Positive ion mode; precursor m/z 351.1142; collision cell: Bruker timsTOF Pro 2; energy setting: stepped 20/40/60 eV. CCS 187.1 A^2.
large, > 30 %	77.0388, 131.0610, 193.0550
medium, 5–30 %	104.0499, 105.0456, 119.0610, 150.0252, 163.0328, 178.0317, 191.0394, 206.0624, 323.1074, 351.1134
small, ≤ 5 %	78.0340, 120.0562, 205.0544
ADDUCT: [M+H]+
FORMULA: C16H14N8S
DIAGNOSTIC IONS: 77.0388 = phenyl
SMILES: Cn1c(SCc2nnnn2-c2ccccc2)nnc1-c1ccncc1
